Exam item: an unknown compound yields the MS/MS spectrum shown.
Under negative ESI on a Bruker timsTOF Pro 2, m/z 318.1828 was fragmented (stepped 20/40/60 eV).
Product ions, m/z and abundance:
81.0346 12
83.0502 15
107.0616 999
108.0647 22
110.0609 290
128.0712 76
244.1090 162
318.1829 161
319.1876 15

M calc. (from [M-H]-): 318.1828 + 1.0073 = 319.1901 Da
17 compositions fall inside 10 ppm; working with C17H25N3O3 (+1.5 ppm; RDBE 7).
Can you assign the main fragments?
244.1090 C13H14N3O2-, loss of C4H10O
128.0712 C6H10NO2-, loss of C11H14N2O
110.0609 C6H8NO-, loss of C11H16N2O2
107.0616 C6H7N2-, loss of C11H17NO3
Proposed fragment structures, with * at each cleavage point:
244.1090 *C(=O)C1CCCN(C(=O)Nc2ccncc2C)C1
128.0712 *OC(=O)C1CCCN(*)C1
107.0616 *Nc1ccncc1C
Structure: Cc1cnccc1NC(=O)N1CCCC(C(=O)OC(C)(C)C)C1 (C17H25N3O3).
